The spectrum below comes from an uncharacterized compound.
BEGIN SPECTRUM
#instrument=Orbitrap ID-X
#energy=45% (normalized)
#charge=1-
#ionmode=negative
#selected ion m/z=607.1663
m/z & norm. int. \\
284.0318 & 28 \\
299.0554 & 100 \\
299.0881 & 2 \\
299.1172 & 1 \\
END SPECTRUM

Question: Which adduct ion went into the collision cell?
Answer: [M-H]-
Question: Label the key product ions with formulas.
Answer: 299.0554 C16H11O6-, 284.0318 C15H8O6-
Question: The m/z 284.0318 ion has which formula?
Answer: C15H8O6-
Question: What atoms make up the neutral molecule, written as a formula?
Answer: C28H32O15
Question: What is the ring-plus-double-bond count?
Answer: 13
Question: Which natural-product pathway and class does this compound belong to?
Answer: Shikimates and Phenylpropanoids / Flavonoids / Flavones
Question: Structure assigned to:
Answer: Neodiosmin
Question: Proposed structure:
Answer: COc1ccc(-c2cc(=O)c3c(O)cc(OC4OC(CO)C(O)C(O)C4OC4OC(C)C(O)C(O)C4O)cc3o2)cc1O
Question: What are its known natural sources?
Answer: Citrus maxima, Citrus reticulata, Citrus deliciosa, Citrus unshiu
